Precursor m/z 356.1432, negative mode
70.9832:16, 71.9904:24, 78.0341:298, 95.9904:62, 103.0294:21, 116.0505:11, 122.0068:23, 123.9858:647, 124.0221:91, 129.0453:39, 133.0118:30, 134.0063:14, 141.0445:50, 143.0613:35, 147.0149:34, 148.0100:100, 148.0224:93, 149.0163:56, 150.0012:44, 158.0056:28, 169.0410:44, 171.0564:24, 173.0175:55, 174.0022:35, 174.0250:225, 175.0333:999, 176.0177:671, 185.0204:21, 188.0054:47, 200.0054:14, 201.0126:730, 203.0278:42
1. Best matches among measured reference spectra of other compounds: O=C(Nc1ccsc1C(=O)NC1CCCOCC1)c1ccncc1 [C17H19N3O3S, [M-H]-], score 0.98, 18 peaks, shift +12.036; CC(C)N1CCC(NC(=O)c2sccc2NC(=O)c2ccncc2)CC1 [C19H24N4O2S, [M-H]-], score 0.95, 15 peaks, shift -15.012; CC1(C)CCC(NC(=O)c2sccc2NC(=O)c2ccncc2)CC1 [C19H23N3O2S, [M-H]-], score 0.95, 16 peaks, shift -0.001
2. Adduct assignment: [M-H]-
3. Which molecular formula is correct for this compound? C19H23N3O2S
4. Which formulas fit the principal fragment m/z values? 201.0126 C10H5N2OS-; 176.0177 C9H6NOS-; 175.0333 C9H7N2S-
5. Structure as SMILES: CCC1CCC(NC(=O)c2sccc2NC(=O)c2ccncc2)CC1
6. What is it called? N-{2-[(4-ethylcyclohexyl)carbamoyl]thiophen-3-yl}pyridine-4-carboxamide
7. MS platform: Bruker timsTOF Pro 2
8. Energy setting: 60 eV
9. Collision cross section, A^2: 184.6
